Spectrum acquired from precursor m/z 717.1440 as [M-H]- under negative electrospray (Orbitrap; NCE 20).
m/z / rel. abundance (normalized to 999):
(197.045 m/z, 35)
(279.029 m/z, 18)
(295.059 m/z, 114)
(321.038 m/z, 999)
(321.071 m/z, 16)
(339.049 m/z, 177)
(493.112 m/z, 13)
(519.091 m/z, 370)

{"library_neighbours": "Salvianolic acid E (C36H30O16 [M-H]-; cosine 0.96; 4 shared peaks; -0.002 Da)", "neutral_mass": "718.1534", "formula": "C36H30O16", "class": "2-arylbenzofuran flavonoids", "np_class": "Shikimates and Phenylpropanoids; Lignans", "groups": "carboxylic acid, ester, phenol, benzene ring", "smiles": "O=C(C=Cc1ccc(O)c2c1C(C(=O)OC(Cc1ccc(O)c(O)c1)C(=O)O)C(c1ccc(O)c(O)c1)O2)OC(Cc1ccc(O)c(O)c1)C(=O)O", "name": "Salvianolic acid B", "main_family": "Lamiaceae"}
